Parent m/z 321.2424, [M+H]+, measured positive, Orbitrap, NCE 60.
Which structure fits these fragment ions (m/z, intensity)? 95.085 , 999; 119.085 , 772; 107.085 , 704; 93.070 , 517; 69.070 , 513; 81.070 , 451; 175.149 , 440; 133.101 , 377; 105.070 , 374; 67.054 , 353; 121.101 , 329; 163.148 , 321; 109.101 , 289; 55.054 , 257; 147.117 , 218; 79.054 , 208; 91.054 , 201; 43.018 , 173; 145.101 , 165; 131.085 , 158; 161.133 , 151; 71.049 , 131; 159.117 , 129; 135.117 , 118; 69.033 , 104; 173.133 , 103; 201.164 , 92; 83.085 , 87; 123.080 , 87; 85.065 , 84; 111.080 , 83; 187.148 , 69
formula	C20H32O3
np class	Terpenoids > Diterpenoids
smiles	CC1(C)CCCC2(C)C1CC=C(C)C21CCC(C)(CC(=O)O)O1
name	Grindelic acid
main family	Asteraceae
